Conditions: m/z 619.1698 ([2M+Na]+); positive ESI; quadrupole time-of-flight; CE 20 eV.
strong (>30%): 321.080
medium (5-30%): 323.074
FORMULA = C12H15FN4O2S
